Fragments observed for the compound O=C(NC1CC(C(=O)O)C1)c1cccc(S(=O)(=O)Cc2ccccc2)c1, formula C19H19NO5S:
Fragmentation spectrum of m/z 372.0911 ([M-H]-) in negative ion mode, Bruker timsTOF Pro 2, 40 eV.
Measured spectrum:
intense (over 30%):
139.994 [C6H4O2S-], 173.084, 217.074 [C12H11NO3-]
moderate (5 to 30%):
145.053 [C9H7NO-], 155.017 [C7H7O2S-], 176.018 [C9H6NOS-], 202.033 [C11H8NOS-]
faint (up to 5%):
63.963 [O2S-], 231.048 [C13H11O2S-], 237.047 [C11H11NO3S-], 300.068 [C16H14NO3S-], 372.089 [C19H18NO5S-]
CCS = 182.2
